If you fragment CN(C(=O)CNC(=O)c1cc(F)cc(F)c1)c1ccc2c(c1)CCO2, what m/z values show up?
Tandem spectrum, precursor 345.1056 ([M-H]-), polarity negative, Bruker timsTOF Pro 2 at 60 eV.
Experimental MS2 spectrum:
STRONG: [93.015; 112.019; 113.022; 132.026; 146.060]
MEDIUM: [107.051; 133.051; 148.075; 152.031]
WEAK: [77.039; 119.059; 120.021; 131.036; 138.018; 148.081]
Collision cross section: 174.4
